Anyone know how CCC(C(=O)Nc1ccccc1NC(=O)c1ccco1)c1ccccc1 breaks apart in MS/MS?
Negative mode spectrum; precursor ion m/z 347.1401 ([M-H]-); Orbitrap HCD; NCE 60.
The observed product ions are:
133.040 100
67.018 10
201.066 6
183.056 5
